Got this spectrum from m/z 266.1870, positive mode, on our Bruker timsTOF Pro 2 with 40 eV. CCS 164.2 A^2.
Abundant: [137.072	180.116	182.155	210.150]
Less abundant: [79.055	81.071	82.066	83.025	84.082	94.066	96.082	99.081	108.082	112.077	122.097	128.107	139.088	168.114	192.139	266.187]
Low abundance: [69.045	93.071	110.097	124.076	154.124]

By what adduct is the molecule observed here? [M+H]+
What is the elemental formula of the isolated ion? C14H24N3O2+
What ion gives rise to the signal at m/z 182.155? C11H20NO+
Molecular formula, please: C14H23N3O2
Groups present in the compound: tertiary amine; piperidine
Tentative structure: Cc1noc(C2CCN(CC3CCCCO3)CC2)n1
